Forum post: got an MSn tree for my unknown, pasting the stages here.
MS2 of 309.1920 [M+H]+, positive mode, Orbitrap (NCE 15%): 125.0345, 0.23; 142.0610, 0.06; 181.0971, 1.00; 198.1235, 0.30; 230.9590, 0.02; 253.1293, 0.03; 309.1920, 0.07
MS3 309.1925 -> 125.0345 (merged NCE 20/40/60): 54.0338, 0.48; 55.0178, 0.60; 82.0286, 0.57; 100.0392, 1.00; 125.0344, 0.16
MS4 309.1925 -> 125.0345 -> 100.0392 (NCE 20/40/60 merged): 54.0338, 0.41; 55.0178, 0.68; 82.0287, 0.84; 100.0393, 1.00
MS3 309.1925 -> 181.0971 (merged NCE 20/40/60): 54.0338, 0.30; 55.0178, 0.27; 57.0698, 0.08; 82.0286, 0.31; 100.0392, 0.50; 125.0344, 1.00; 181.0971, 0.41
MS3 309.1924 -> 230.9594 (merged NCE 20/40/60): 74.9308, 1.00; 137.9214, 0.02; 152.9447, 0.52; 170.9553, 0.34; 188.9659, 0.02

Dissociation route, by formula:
C15H25N4O3+ -(C10H20N2O)-> C5H5N2O2+
C15H25N4O3+ -(C6H12N2O)-> C9H13N2O2+
Question: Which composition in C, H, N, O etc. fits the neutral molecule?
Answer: C15H24N4O3
Question: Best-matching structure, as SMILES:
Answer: C1CCC1CNC(=O)NCc1cn(C(C)(C)C)c(=O)[nH]c1=O
